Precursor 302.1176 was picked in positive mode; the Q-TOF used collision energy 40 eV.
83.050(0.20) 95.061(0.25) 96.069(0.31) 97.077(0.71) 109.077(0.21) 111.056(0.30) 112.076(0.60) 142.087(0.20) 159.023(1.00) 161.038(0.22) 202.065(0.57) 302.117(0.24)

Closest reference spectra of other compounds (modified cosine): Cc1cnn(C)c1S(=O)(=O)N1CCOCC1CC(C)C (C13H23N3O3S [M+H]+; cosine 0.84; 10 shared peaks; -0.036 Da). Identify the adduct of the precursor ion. [M+H]+. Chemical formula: C12H19N3O4S. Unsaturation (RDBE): 5. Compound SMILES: Cc1cnn(C)c1S(=O)(=O)N1CCOC2COCCC21.
